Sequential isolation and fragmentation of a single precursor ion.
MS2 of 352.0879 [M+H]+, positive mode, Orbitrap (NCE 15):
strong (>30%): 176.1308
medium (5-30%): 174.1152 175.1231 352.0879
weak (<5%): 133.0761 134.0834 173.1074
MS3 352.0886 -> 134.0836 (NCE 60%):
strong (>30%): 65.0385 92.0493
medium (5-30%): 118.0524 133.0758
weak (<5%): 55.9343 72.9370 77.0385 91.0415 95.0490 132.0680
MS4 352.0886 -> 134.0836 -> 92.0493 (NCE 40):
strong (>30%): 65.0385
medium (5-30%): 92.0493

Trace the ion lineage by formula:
C16H19ClN3O2S+ -(C8H9ClNO2S)-> C8H10N2+ -(C2H4N)-> C6H6N+
Formula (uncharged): C16H18ClN3O2S
2D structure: CC1CN(C)c2ccccc2N(S(=O)(=O)c2cncc(Cl)c2)C1
